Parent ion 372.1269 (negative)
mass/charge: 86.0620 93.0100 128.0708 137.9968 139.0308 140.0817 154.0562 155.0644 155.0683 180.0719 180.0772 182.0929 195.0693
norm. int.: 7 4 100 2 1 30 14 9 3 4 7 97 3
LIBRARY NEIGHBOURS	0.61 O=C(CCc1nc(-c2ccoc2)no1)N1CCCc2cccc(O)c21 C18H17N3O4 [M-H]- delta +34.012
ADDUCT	[M+Cl]-
FORMULA	C15H23N5O2S
SMILES	CC(C)(C)c1cn2nc(NCCC(=O)N3CCOCC3)sc2n1
INSTRUMENT	Bruker timsTOF Pro 2
COLLISION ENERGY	40 eV
CCS	195.8
